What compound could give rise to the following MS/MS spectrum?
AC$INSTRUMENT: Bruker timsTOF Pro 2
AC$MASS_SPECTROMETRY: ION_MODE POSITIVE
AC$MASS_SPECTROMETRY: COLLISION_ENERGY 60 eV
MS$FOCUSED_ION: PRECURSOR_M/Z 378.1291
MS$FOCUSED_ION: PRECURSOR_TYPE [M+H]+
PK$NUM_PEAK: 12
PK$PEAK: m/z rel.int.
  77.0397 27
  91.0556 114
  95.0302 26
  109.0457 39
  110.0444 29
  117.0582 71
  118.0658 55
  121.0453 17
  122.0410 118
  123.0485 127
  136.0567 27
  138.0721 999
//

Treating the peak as [M+H]+ leaves a neutral of 378.1291 - 1.0073 = 377.1218 Da.
Elemental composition C18H20FN3O3S (+2.3 ppm, RDBE 10), picked from 115 formulas within 10 ppm.
Fragment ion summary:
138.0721 C8H9FN+, loss of C10H12N2O3S
122.0410 C7H5FN+, loss of C11H16N2O3S
109.0457 C7H6F+, loss of C11H15N3O3S; fluorobenzyl
Final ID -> CC1Cc2cc(S(N)(=O)=O)ccc2N1C(=O)CN(C)c1ccccc1F | C18H20FN3O3S
